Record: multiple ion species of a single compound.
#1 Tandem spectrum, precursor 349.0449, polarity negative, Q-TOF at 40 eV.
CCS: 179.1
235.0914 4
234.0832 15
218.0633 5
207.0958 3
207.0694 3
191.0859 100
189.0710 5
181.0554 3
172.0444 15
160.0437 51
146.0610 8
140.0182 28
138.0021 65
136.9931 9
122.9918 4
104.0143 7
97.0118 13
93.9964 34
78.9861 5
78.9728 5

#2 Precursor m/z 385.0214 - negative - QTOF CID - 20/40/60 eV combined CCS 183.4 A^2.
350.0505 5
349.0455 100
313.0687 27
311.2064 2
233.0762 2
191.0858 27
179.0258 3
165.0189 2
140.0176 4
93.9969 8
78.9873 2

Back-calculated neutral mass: 350.0522 from 349.0449 as [M-H]-, 350.0520 from 385.0214 as [M+Cl]-.
{"formula": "C13H19ClN2O3S2", "fragments": "from the [M+Cl]- precursor, 349.0455 C13H18ClN2O3S2-; 313.0687 C13H17N2O3S2-; 191.0858 C7H15N2O2S-; 140.0176 C6H6NOS-; 93.9969 CH4NO2S-", "smiles": "C1CCC(NS(C)(=O)=O)C1CNC(=O)Cc1ccc(Cl)s1"}
